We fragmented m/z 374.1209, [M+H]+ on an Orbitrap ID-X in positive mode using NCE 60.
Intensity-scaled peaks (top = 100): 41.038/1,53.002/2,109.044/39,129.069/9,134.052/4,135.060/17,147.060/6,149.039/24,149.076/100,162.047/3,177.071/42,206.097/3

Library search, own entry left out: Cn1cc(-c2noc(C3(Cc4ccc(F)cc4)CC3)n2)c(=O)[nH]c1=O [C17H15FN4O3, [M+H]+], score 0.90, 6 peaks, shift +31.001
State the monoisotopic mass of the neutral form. 373.1148
Determine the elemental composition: C20H20FNO3S
What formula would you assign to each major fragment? 177.071 C11H10FO+, 149.076 C10H10F+, 109.044 C7H6F+
Are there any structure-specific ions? 109.044 = fluorobenzyl
Connectivity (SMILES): CC(=O)Oc1cc2c(s1)CCN(C(C(=O)C1CC1)c1ccccc1F)C2
Which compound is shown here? Prasugrel
